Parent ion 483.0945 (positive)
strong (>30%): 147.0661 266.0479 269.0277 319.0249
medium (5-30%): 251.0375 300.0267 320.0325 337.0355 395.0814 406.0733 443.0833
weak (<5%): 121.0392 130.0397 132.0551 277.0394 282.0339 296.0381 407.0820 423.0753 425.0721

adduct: [M+H]+
candidate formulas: C23H14ClF3N6O (+0.5 ppm), C18H14N10O5S (+0.6 ppm), C18H22F3N2O6PS (-3.3 ppm), C25H23Cl2F3S (+4.7 ppm); 245 CHNOPSFCl formulas within 5 ppm
formula: C23H14ClF3N6O
precursor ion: C23H15ClF3N6O+
name: Seletalisib
smiles: [O-][n+]1cccc(-c2nc3c(Cl)cccc3cc2C(Nc2ncnc3cccnc23)C(F)(F)F)c1
instrument: Orbitrap ID-X
collision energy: NCE 45%
